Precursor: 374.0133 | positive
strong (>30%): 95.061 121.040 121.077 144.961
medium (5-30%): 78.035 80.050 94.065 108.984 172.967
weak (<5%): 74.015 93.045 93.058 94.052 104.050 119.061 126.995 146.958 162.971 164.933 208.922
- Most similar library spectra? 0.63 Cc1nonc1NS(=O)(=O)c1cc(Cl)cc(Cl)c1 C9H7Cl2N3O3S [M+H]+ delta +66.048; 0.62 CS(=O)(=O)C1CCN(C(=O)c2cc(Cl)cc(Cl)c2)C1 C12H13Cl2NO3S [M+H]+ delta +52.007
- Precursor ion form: [M+H]+
- What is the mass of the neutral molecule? 373.0055
- From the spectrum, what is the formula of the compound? C14H13Cl2N3O3S
- Can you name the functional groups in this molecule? amide, sulfonamide, benzene ring, pyridine, aryl chloride
- SMILES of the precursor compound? Clc1ccc(S(=O)(=O)NC(C)C(=O)Nc2cccnc2)cc1Cl
- MS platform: Bruker timsTOF Pro 2
- Energy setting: 60 eV
- CCS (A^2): 188.6
